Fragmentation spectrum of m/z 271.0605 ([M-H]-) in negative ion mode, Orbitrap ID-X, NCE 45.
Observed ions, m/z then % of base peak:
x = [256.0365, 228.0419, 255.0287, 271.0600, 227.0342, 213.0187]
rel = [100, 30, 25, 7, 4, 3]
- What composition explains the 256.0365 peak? C14H8O5-
- What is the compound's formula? C15H12O5
- Which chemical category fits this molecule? Phenylpropanoids and polyketides > Coumarins and derivatives
- Biosynthetic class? Shikimates and Phenylpropanoids > Coumarins
- Does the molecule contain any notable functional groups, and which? phenol, methoxy, benzene ring
- Identify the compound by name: Alternariol monomethyl ether
- In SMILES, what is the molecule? COc1cc(O)c2c(=O)oc3cc(O)cc(C)c3c2c1
